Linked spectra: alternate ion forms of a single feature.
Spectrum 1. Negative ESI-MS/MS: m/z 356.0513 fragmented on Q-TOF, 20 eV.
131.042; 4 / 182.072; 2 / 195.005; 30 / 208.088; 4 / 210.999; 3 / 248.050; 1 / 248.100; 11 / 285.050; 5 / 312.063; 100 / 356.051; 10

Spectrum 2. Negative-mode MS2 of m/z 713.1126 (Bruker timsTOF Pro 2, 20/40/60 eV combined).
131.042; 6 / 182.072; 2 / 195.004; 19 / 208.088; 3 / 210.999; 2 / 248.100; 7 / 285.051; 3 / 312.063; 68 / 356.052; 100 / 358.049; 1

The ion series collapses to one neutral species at 357.0586 from 356.0513 as [M-H]-; 357.0599 from 713.1126 as [2M-H]-.
{"formula": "C14H13F2N3O4S", "fragments": "from the [M-H]- precursor, 312.063 C13H12F2N3O2S-, 195.005 C5H5F2N2O2S-, 131.042 C5H5F2N2-", "smiles": "O=C(O)c1cccc2c1N(S(=O)(=O)c1cnn(CC(F)F)c1)CC2"}
